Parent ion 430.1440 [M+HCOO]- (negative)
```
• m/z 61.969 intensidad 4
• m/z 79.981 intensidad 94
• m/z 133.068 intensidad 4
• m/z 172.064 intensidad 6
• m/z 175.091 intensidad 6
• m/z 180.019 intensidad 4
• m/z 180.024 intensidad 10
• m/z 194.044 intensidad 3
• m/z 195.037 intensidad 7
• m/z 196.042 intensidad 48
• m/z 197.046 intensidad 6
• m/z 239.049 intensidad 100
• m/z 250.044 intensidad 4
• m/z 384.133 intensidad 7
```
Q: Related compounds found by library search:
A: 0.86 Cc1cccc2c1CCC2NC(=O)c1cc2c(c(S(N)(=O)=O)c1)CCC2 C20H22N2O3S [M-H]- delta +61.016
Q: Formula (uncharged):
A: C20H23N3O3S
Q: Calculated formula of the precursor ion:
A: C21H24N3O5S-
Q: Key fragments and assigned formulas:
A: 239.049 C10H11N2O3S-, 195.037 C9H9NO2S-, 79.981 H2NO2S-, 61.969 NOS-
Q: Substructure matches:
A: amide, tertiary amine, sulfonamide, benzene ring
Q: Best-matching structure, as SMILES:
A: CN1Cc2ccccc2C(NC(=O)c2cc3c(c(S(N)(=O)=O)c2)CCC3)C1
Q: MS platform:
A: Bruker timsTOF Pro 2
Q: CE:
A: 60 eV
Q: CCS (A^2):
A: 203.8
